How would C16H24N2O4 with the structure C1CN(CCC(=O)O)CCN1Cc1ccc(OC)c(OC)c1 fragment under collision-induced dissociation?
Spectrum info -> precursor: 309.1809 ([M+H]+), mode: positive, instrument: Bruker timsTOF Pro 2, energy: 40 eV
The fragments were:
91.054 (3, C7H7+), 107.049 (11, C7H7O+), 108.056 (6, C7H8O+), 135.044 (3, C8H7O2+), 136.052 (3, C8H8O2+), 151.076 (100, C9H11O2+)
CCS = 180.0
